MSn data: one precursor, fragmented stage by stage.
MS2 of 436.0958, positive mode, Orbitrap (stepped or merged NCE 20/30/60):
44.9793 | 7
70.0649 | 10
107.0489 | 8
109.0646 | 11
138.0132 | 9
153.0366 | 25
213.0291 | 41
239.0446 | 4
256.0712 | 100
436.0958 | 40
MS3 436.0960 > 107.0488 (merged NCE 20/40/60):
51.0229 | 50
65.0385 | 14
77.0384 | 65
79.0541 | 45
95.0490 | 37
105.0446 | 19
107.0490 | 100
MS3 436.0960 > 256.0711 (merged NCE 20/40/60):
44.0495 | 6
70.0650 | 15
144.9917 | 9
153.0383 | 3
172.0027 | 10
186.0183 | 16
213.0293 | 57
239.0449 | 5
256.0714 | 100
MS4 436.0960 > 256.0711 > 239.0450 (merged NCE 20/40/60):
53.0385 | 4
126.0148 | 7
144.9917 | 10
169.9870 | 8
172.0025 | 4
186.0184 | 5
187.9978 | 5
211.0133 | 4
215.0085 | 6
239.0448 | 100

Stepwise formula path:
C20H20F2N3O2S2+ -(C13H13F2N3OS2)-> C7H7O+
C20H20F2N3O2S2+ -(C9H8O2S)-> C11H12F2N3S+ -(H3N)-> C11H9F2N2S+
adduct	[M+H]+
formula	C20H19F2N3O2S2
smiles	C(=O)(CSc1ccc(OC)cc1)N1CCN(c2nc3c(F)cc(F)cc3s2)CC1
